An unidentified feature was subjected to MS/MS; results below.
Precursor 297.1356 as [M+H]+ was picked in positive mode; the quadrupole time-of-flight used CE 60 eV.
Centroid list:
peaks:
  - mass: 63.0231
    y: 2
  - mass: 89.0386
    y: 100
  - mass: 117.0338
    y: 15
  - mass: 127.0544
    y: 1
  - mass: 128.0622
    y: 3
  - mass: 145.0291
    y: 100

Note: [M+H]+ assumed; M = 297.1356 - 1.0073 = 296.1283 Da.
Accurate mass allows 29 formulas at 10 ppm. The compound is C16H16N4O2 (+3.4 ppm, 11 rings plus double bonds).
Fragments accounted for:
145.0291 C9H5O2+, loss of C7H12N4
117.0338 C8H5O+, loss of C8H12N4O
89.0386 C7H5+, loss of C9H12N4O2
Conclusion: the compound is Cc1nnc(CNC(=O)c2coc3ccccc23)n1C1CC1, formula C16H16N4O2.
Remember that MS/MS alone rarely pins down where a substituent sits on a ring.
